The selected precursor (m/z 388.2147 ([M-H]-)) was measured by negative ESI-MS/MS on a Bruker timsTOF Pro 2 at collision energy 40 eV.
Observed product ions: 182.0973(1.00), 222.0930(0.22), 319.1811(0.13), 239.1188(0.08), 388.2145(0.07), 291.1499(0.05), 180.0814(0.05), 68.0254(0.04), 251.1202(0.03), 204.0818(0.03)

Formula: C23H27N5O
Smiles: O=C(CN1CCC(Cn2ccnn2)CC1)Nc1ccccc1Cc1ccccc1
